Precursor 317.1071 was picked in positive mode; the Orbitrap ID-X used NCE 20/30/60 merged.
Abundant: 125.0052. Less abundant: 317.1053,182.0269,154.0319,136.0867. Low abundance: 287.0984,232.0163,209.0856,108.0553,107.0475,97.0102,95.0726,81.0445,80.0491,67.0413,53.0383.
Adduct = [M+H]+
Neutral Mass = 316.0994
Precursor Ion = C15H17N4O2S+
Fragments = 154.0319 C7H8NOS+; 136.0867 C7H10N3+; 125.0052 C6H5OS+; 97.0102 C5H5S+; 95.0726 C6H9N+
Formula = C15H16N4O2S
Rdbe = 10
Groups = amide; thiophene
Smiles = CCn1cccc1-c1noc(CNC(=O)c2sccc2C)n1
